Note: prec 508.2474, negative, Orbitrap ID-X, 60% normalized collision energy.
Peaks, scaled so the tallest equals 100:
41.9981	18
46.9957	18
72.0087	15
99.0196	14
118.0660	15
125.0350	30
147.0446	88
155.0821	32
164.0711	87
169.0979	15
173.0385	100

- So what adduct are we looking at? [M-H]-
- MONOISOTOPIC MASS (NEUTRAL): 509.2560
- Report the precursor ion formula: C25H38N3O6S-
- Interpreted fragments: 173.0385 C6H9N2O2S-, 164.0711 C9H10NO2-, 147.0446 C9H7O2-
- Which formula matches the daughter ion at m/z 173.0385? C6H9N2O2S-
- Neutral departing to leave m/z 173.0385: C19H29NO4
- Substructure-indicative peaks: 41.9981 = cyanate
- Give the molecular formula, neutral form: C25H39N3O6S
- double_bond_equivalents: 8
- Compound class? Organic acids and derivatives > Carboxylic acids and derivatives > Amino acids, peptides, and analogues
- Substructure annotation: carboxylic acid, amide, carbamate, thioether, benzene ring
- SMILES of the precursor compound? CSCCC(NC(=O)OC(C)(C)C)C(=O)NC(CC(C)C)C(=O)NC(Cc1ccccc1)C(=O)O
- Identify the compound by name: Boc-Met-Leu-Phe-OH
